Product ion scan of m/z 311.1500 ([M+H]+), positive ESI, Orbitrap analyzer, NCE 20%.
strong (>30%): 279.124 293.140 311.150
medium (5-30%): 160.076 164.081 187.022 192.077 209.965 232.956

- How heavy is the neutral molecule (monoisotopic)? 310.1430
- Empirical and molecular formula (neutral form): C17H18N4O2
- Best-matching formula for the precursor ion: C17H19N4O2+
- What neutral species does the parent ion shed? H2O (water) to 293.140; CH4O (methanol) to 279.124
- Groups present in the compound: amide, methoxy, benzene ring, pyrazole, pyrimidine
- Which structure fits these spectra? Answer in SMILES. CCc1cc(C(=O)Nc2cc(C)ccc2OC)nc2ccnn12
- Which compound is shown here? 7-ETHYL-N-(2-METHOXY-5-METHYLPHENYL)PYRAZOLO[1,5-A]PYRIMIDINE-5-CARBOXAMIDE
